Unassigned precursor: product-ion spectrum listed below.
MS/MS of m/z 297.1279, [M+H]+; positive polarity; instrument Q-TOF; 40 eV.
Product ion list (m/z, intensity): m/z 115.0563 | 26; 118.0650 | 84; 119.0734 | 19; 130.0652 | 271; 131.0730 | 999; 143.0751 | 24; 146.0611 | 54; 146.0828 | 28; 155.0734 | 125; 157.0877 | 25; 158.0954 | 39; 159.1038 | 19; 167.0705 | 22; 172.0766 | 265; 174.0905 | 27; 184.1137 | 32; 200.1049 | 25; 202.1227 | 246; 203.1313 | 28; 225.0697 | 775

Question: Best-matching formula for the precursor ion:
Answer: C14H21N2O3S+
Question: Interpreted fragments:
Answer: 225.0697 C10H13N2O2S+, 202.1227 C13H16NO+, 184.1137 C13H14N+, 172.0766 C11H10NO+, 158.0954 C11H12N+, 131.0730 C9H9N+, 130.0652 C9H8N+, 118.0650 C8H8N+
Question: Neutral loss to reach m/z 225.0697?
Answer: C4H8O
Question: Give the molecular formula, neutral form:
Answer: C14H20N2O3S
Question: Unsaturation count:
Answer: 6
Question: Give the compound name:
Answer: N-methyl-1-[(oxolan-3-yl)methyl]-2,3-dihydro-1H-indole-6-sulfonamide
Question: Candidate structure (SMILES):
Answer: c1cc2c(cc1S(=O)(=O)NC)N(CC1CCOC1)CC2
